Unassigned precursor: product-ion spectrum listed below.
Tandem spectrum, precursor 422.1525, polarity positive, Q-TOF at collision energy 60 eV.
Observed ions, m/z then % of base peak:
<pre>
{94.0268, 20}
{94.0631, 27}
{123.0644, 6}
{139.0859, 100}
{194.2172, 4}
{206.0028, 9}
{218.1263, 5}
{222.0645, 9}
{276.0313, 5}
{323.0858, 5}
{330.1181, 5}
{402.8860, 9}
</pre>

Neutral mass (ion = [M+Na]+): 422.1525 - 22.9892 = 399.1633 Da.
Taking C18H26FN3O4S from the 106 candidates at 10 ppm (+1.2 ppm error, RDBE 7).
Annotated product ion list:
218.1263 C10H17N3NaO+, loss of C8H9FO3S
139.0859 C7H11N2O+, loss of C11H15FNNaO3S
94.0631 C4H9NNa+, loss of C14H17FN2O4S
94.0268 C3H5NNaO+, loss of C15H21FN2O3S
Identified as c1cc(F)ccc1S(=O)(=O)N1CCCC1C(=O)N(C)CC(=O)N(CC)CC (molecular formula C18H26FN3O4S).
